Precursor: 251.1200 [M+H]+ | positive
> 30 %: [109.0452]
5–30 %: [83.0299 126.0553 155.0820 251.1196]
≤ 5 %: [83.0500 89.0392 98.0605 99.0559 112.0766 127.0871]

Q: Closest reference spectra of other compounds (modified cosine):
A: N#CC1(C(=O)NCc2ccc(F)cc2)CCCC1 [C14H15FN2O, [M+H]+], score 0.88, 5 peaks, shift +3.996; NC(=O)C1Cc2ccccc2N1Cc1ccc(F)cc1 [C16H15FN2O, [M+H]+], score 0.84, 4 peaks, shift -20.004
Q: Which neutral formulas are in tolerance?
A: C14H19O2P (+1.8 ppm), C13H15FN2O2 (+3.9 ppm), C16H14N2O (+8.4 ppm); 12 CHNOPSFCl formulas within 10 ppm
Q: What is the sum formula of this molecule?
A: C13H15FN2O2
Q: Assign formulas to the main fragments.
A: 155.0820 C7H11N2O2+; 126.0553 C6H8NO2+; 109.0452 C7H6F+; 98.0605 C5H8NO+; 83.0500 C5H7O+
Q: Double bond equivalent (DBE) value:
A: 7
Q: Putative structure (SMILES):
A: CC1NC(=O)N(Cc2ccccc2F)C(=O)C1C
Q: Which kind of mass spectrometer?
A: Bruker timsTOF Pro 2
Q: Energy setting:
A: stepped 20/40/60 eV
